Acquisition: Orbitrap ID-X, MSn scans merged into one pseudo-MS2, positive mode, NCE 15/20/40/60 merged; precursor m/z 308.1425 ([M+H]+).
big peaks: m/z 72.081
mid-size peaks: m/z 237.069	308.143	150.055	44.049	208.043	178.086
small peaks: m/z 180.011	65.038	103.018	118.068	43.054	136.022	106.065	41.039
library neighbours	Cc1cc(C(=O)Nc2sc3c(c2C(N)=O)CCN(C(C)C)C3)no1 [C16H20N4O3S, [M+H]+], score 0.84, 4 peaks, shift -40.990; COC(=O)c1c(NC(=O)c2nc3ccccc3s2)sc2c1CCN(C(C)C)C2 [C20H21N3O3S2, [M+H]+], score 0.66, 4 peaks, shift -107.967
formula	C15H21N3O2S
smiles	CCCN1CNC(=S)N(c2ccc(C(=O)OCC)cc2)C1
